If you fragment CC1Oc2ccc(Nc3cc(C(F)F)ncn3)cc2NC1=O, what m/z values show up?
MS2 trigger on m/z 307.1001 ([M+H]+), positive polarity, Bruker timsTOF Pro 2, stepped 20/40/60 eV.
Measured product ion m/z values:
77.0393 : 2%; 78.0350 : 2%; 79.0550 : 2%; 106.0294 : 2%; 106.0657 : 3%; 119.0410 : 2%; 161.0514 : 2%; 162.0553 : 3%; 188.0624 : 6%; 189.0514 : 4%; 215.0729 : 3%; 216.0600 : 6%; 236.0653 : 16%; 252.0912 : 3%; 263.0672 : 4%; 279.1060 : 17%; 307.1013 : 100%
Ion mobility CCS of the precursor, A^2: 174.7
